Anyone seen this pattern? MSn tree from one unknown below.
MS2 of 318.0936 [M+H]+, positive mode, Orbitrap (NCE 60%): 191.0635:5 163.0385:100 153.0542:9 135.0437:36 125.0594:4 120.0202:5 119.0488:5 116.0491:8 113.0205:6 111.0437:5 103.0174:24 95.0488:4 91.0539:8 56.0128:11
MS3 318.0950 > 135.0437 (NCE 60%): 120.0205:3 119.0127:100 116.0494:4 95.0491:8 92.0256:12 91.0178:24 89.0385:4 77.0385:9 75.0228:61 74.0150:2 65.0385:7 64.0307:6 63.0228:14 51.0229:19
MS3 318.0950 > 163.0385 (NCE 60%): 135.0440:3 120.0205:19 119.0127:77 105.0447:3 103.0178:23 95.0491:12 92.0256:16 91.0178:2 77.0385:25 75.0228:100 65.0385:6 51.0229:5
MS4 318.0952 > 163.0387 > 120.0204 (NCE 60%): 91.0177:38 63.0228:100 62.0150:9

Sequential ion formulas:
C14H15F3NO4+ -(C6H8F3NO2)-> C8H7O2+
C14H15F3NO4+ -(C5H8F3NO)-> C9H7O3+ -(C2H3O)-> C7H4O2+
1. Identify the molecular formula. C14H14F3NO4
2. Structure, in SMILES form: COC(=O)c1ccc(C(=O)N2CC(OCC(F)(F)F)C2)cc1
